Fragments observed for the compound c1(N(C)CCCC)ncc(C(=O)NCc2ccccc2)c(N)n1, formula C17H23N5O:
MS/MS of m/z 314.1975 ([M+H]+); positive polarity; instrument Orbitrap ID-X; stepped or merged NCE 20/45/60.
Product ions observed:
strong (>30%): 314.198 [C17H24N5O+] 207.124 [C10H15N4O+]
medium (5-30%): 151.061 [C6H7N4O+] 95.024 91.054 [C7H7+] 57.045
weak (<5%): 258.135 [C13H16N5O+] 134.035 [C6H4N3O+] 113.107 68.013
